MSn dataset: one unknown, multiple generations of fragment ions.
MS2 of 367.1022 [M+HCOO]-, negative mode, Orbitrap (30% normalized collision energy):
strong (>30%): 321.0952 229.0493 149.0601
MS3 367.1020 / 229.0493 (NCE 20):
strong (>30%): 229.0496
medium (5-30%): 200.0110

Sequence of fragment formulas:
C17H19O9-, minus C4H10O5 gives C13H9O4-
formula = C16H18O7
np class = Polyketides; Naphthalenes
smiles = CC1OC(CCO)CC2(O)C(=O)c3cccc(O)c3C(=O)C12O
